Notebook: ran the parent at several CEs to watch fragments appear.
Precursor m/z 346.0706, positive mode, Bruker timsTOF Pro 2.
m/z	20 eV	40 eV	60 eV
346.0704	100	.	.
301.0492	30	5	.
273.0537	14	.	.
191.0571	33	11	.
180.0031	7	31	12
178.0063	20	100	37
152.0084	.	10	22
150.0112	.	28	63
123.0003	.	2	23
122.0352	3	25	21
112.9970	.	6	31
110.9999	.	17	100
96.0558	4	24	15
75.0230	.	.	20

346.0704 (C15H13ClN5O3+) is most intense at low collision energy but is overtaken by 110.9999 (C6H4Cl+) at high collision energy.
Adduct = [M+H]+
Fragments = 301.0492 C14H10ClN4O2+; 273.0537 C13H10ClN4O+; 191.0571 C8H7N4O2+; 178.0063 C9H5ClNO+; 150.0112 C8H5ClN+; 122.0352 C5H4N3O+; 110.9999 C6H4Cl+; 96.0558 C4H6N3+
Formula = C15H12ClN5O3
Smiles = c1(Cl)cccc(-c2cc(C(=O)Nc3ccn(CC(N)=O)n3)on2)c1
